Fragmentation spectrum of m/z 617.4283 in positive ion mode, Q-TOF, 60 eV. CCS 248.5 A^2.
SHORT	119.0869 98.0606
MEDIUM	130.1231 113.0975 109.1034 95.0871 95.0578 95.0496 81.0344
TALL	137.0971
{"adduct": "[2M+H]+", "formula": "C17H28N2O3", "fragments": "137.0971 C9H13O+, 113.0975 C7H13O+, 95.0871 C7H11+", "smiles": "CC(NC(=O)NC(c1ccco1)C(C)(C)C)C1CCOCC1", "name": "3-[1-(furan-2-yl)-2,2-dimethylpropyl]-1-[1-(oxan-4-yl)ethyl]urea"}
